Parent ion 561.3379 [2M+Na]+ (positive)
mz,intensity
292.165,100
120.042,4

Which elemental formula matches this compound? C13H23N3O3
Any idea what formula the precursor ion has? C26H46N6NaO6+
Main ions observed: 120.042 C5H7NNaO+
Top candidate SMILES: CN1CC(NC(=O)NCC2CCC(C)(C)O2)CC1=O
Which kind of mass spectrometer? Bruker timsTOF Pro 2
Collision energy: 60 eV
Collision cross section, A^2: 237.4
